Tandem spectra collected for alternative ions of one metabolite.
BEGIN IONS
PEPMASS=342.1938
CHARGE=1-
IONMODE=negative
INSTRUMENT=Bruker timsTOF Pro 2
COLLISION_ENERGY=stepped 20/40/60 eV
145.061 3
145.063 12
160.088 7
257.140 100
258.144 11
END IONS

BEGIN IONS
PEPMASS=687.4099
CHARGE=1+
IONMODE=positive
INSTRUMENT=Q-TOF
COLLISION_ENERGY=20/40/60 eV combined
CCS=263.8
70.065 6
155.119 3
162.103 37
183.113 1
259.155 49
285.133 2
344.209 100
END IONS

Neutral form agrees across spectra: 343.2011 from 342.1938 as [M-H]-; 343.2013 from 687.4099 as [2M+H]+.
What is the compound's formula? C18H25N5O2
Peak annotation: from the [M-H]- precursor, 257.140 C14H17N4O-; 160.088 C9H10N3-
Candidate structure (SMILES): Cc1nc2cc(NC(=O)C3CCCN3C(=O)NC(C)C)ccc2n1C
Compound: (2S)-N2-(1,2-dimethyl-1H-1,3-benzodiazol-5-yl)-N1-(propan-2-yl)pyrrolidine-1,2-dicarboxamide
